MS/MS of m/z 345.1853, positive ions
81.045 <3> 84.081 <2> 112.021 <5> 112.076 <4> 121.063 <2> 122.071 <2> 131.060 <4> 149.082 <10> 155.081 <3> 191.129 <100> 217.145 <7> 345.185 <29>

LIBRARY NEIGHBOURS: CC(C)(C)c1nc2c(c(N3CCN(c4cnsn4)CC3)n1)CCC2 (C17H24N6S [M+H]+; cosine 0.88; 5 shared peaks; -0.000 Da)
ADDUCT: [M+H]+
NEUTRAL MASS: 344.1783
FORMULA: C17H24N6S
PRECURSOR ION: C17H25N6S+
FRAGMENTS: 217.145 C12H17N4+; 191.129 C10H15N4+; 149.082 C7H9N4+; 131.060 C8H7N2+; 112.021 C5H6NS+
RDBE: 9
GROUPS: tertiary amine, piperazine, pyrrolidine, thiazole, pyrimidine
SMILES: c1sc(C)nc1CN1CCN(c2nccc(N3CCCC3)n2)CC1
NAME: 2-{4-[(2-methyl-1,3-thiazol-4-yl)methyl]piperazin-1-yl}-4-(pyrrolidin-1-yl)pyrimidine
INSTRUMENT: Orbitrap ID-X, MSn scans merged into one pseudo-MS2
COLLISION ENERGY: merged NCE 20/30/40/60
